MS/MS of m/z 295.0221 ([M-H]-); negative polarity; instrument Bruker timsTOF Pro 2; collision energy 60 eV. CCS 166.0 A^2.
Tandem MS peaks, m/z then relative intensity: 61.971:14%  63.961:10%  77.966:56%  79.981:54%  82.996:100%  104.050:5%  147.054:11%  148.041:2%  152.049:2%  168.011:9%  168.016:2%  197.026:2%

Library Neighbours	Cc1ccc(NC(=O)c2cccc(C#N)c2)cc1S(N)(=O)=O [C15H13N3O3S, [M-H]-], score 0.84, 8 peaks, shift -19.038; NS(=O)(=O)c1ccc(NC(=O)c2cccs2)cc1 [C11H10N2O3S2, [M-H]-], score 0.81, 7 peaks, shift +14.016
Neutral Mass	296.0289
Formula	C12H12N2O3S2
Rdbe	8
Smiles	Cc1ccc(NC(=O)c2ccsc2)cc1S(N)(=O)=O
Name	N-(4-methyl-3-sulfamoylphenyl)thiophene-3-carboxamide
